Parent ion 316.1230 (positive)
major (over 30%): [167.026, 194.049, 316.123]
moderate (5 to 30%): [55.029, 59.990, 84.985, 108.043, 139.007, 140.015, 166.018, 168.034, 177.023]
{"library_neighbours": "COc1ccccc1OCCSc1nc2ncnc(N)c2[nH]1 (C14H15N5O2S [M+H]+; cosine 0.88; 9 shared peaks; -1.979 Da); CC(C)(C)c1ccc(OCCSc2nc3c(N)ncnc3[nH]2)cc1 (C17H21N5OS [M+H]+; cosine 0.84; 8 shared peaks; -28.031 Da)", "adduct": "[M+H]+", "formula": "C15H17N5OS", "fragments": "194.049 C7H8N5S+, 177.023 C7H5N4S+, 168.034 C5H6N5S+, 167.026 C5H5N5S+, 166.018 C5H4N5S+", "rdbe": "10", "smiles": "Cc1ccc(OCCSc2nc3ncnc(N)c3[nH]2)cc1C", "instrument": "Orbitrap ID-X, MSn scans merged into one pseudo-MS2", "collision_energy": "merged NCE 20/40/45/60"}
